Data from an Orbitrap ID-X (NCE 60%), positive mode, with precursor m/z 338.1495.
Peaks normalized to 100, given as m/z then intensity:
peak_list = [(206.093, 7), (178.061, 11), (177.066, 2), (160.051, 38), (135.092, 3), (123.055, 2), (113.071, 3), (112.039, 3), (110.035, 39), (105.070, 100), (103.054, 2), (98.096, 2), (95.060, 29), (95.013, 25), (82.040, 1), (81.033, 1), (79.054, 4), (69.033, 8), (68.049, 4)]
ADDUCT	[M+H]+
NEUTRAL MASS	337.1426
PRECURSOR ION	C19H20N3O3+
FRAGMENTS	206.093 C10H12N3O2+, 178.061 C8H8N3O2+, 160.051 C8H6N3O+, 105.070 C8H9+, 95.060 C5H7N2+, 79.054 C6H7+, 69.033 C4H5O+, 68.049 C4H6N+
FORMULA	C19H19N3O3
RDBE	12
GROUPS	amide; benzene ring; pyrrolidine; furan
SMILES	Cc1ccccc1CC(=O)N1CCC(c2noc(-c3ccco3)n2)C1
